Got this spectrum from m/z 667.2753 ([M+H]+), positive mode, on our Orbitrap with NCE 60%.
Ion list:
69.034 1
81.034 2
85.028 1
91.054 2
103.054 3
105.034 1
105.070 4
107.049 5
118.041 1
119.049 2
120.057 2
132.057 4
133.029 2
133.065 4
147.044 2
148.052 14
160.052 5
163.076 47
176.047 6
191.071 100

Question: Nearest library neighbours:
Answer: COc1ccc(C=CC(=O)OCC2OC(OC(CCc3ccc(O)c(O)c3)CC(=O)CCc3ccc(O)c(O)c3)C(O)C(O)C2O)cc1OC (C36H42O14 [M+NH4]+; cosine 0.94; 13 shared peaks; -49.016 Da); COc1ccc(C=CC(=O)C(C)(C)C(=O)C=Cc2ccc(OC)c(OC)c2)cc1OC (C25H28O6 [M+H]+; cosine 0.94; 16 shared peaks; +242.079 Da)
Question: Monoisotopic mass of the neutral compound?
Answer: 666.2676
Question: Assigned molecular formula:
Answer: C36H42O12
Question: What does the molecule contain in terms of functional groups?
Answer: ester; ketone; phenol; alcohol; methoxy; glycoside; benzene ring
Question: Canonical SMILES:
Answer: COc1ccc(C=CC(=O)OCC2OC(OC(CCc3ccc(O)cc3)CC(=O)CCc3ccc(O)cc3)C(O)C(O)C2O)cc1OC
